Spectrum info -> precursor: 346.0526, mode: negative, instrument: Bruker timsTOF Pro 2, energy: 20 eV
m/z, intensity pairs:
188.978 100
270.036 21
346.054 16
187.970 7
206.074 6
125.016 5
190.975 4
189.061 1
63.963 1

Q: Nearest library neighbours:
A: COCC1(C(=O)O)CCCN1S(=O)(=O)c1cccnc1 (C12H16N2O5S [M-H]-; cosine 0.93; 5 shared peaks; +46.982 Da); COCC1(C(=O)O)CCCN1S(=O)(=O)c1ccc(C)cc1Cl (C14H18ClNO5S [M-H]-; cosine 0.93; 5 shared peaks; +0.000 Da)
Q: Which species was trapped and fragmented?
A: [M-H]-
Q: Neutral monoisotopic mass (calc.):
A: 347.0594
Q: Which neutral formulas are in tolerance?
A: C14H18ClNO5S (+1.3 ppm), C8H10F5N7OS (+3.2 ppm), C11H16ClF2NO7 (+4.4 ppm), C10H16F2NO8P (+4.9 ppm); 103 CHNOPSFCl formulas within 10 ppm
Q: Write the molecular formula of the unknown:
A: C14H18ClNO5S
Q: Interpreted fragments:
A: 270.036 C12H13ClNO2S-; 188.978 C7H6ClO2S-; 187.970 C7H5ClO2S-; 125.016 C7H6Cl-
Q: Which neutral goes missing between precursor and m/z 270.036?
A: C2H4O3
Q: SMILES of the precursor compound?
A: COCC1(C(=O)O)CCCN1S(=O)(=O)c1ccc(Cl)c(C)c1
Q: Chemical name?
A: 1-(4-chloro-3-methylbenzenesulfonyl)-2-(methoxymethyl)pyrrolidine-2-carboxylic acid
